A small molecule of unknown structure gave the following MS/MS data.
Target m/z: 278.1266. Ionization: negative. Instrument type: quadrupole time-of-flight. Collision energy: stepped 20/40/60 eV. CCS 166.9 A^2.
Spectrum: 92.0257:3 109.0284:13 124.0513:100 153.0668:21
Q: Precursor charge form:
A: [M-H]-
Q: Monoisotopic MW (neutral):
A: 279.1331
Q: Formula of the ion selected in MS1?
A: C12H16N5O3-
Q: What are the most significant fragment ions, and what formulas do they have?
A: 153.0668 C7H9N2O2-, 124.0513 C5H6N3O-, 109.0284 C6H5O2-
Q: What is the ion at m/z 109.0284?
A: C6H5O2-
Q: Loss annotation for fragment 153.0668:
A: C5H7N3O
Q: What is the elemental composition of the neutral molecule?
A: C12H17N5O3
Q: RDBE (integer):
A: 7
Q: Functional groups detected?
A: lactam; methoxy; urea; pyrimidine
Q: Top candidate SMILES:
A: COc1nccc(NC(=O)NC2CCCCNC2=O)n1
Q: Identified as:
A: 3-(2-methoxypyrimidin-4-yl)-1-(2-oxoazepan-3-yl)urea
